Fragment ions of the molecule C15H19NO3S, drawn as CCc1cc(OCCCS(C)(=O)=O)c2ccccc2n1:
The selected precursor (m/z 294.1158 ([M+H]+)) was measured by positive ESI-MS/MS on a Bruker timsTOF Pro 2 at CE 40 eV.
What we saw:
65.006  8% CH5OS+
78.985  15% CH3O2S+
81.001  2% CH5O2S+
85.011  3% C4H5S+
121.032  100% C4H9O2S+
123.028  6%
159.068  4% C10H9NO+
174.092  16% C11H12NO+
